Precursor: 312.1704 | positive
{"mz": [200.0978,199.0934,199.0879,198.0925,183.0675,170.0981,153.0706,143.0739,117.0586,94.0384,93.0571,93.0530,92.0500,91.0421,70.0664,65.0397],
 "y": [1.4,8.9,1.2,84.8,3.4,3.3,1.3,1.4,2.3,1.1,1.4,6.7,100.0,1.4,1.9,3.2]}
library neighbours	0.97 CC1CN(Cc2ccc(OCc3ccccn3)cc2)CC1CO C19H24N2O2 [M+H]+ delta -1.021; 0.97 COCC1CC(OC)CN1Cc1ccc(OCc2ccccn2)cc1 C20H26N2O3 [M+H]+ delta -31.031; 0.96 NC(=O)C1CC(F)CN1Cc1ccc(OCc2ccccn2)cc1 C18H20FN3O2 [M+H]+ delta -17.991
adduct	[M+H]+
formula	C18H21N3O2
fragments	198.0925 C13H12NO+; 170.0981 C12H12N+; 92.0500 C6H6N+
smiles	NC(=O)C1CCCN1Cc1ccc(OCc2ccccn2)cc1
name	1-({4-[(pyridin-2-yl)methoxy]phenyl}methyl)pyrrolidine-2-carboxamide
instrument	Bruker timsTOF Pro 2
collision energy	stepped 20/40/60 eV
ccs	166.9
